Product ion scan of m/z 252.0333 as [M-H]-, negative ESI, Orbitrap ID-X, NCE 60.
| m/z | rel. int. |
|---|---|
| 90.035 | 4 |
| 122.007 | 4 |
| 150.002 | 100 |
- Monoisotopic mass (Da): 253.0409
- Deduce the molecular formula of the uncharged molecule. C11H11NO4S
- What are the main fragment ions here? 150.002 C7H4NOS-; 122.007 C6H4NS-
- Which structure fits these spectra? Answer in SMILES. CC(O)(Cn1ccc2sccc2c1=O)C(=O)O
